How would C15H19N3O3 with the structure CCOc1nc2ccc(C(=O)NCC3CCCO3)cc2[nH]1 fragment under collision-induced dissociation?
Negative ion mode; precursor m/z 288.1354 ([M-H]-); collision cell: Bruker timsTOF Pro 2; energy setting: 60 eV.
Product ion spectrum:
131.0252 : 0.18; 132.0336 : 1.00; 133.0408 : 0.71; 145.0406 : 0.08; 158.0363 : 0.10; 160.0515 : 0.02
188.0465 : 0.46; 259.0961 : 0.07
